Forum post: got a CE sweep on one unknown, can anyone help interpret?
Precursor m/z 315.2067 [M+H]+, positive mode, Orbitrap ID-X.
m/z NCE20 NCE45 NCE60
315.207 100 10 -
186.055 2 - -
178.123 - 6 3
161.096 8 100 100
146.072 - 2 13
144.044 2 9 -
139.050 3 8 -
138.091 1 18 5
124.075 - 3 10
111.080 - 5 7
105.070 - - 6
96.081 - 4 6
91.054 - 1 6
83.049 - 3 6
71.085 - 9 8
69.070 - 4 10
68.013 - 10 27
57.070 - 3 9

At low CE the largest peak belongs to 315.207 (C19H27N2O2+); by high CE, 161.096 (C11H13O+) is largest.
Which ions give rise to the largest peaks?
161.096 C11H13O+; 146.072 C10H10O+; 138.091 C8H12NO+; 69.070 C5H9+; 68.013 C3H2NO+
Composition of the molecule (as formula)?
C19H26N2O2
Translate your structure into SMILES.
C1C(=O)C=C(NNC(=O)c2ccc(C(C)(C)C)cc2)CC1(C)C
